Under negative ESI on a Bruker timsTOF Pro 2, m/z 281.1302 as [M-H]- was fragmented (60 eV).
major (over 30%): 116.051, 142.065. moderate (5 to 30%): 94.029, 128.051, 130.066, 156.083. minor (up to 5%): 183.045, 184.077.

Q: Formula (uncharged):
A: C17H18N2O2
Q: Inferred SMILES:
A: O=C(CCCc1c[nH]c2ccccc12)NCc1ccco1
